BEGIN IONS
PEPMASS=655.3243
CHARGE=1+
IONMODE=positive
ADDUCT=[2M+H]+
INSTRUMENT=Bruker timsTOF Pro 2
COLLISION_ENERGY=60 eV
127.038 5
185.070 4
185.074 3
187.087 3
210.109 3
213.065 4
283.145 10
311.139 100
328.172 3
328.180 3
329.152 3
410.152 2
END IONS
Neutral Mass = 327.1583
Formula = C18H21N3O3
Fragments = 311.139 C18H19N2O3+, 283.145 C17H19N2O2+, 213.065 C12H9N2O2+, 187.087 C11H11N2O+, 185.070 C11H9N2O+
Smiles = CCC(CC)C(=O)Nc1ccc(Oc2cccc(C(N)=O)c2)nc1
